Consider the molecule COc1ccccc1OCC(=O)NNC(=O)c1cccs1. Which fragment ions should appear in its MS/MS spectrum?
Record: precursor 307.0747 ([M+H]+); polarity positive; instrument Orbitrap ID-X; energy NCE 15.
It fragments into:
idx m/z RA Annotation
1 110.9896 100 C5H3OS+
2 125.0594 6 C7H9O2+
3 137.0595 4 C8H9O2+
4 155.0270 71 C6H7N2OS+
5 183.0221 3 C7H7N2O2S+
6 307.0748 9 C14H15N2O4S+
